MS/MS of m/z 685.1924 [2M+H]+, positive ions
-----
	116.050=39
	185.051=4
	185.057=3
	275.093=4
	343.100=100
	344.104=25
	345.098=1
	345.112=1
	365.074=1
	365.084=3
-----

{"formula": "C17H12F2N4O2", "smiles": "N#Cc1cccc(CNc2nnc(-c3cccc(OC(F)F)c3)o2)c1", "instrument": "Bruker timsTOF Pro 2", "collision_energy": "20/40/60 eV combined", "ccs": "248.0"}
